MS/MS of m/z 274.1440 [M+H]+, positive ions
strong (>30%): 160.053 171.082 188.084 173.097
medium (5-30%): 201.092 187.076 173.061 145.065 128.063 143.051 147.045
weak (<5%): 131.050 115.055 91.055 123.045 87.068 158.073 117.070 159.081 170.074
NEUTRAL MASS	273.1365
CANDIDATE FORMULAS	C16H19NO3 (+0.8 ppm), C10H20N5O2P (+4.6 ppm), C11H19F4NO2 (+5.6 ppm); 14 CHNOPSFCl formulas within 10 ppm
FORMULA	C16H19NO3
FRAGMENTS	201.092 C13H13O2+, 188.084 C12H12O2+, 173.097 C12H13O+, 171.082 C12H11O+, 160.053 C10H8O2+
SMILES	CN(C)C(=O)COc1ccc2oc3c(c2c1)CCCC3
INSTRUMENT	Bruker timsTOF Pro 2
COLLISION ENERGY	40 eV
CCS	171.4
